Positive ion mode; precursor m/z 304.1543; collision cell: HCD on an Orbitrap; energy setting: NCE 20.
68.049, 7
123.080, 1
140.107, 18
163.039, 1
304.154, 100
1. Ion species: [M+H]+
2. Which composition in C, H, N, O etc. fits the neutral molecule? C17H21NO4
3. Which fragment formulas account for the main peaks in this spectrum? 140.107 C8H14NO+; 68.049 C4H6N+
4. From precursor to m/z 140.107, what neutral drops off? C9H8O3
5. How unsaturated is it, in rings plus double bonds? 8
6. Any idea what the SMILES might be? COC(=O)c1ccc(C(=O)N2C3CCC2CC(OC)C3)cc1
